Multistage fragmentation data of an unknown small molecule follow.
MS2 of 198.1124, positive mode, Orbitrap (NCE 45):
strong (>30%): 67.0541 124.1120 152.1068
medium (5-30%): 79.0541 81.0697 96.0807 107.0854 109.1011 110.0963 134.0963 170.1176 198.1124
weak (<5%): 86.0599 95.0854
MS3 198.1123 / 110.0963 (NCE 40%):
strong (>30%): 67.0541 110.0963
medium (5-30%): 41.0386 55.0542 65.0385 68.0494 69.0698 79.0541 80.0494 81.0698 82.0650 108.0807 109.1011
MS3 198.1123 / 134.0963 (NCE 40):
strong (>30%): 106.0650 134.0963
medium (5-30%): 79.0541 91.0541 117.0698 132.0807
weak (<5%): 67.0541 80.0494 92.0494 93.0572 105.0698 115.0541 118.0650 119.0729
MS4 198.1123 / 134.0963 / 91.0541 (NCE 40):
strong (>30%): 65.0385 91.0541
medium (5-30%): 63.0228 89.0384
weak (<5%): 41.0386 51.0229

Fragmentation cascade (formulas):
C10H16NO3+, minus C3H4O3 gives C7H12N+
C10H16NO3+, minus CH4O3 gives C9H12N+, minus C2H5N gives C7H7+
Question: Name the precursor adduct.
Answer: [M+H]+
Question: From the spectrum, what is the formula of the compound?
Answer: C10H15NO3
Question: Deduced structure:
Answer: O=C1CCCCC2(C(=O)O)CCCN12
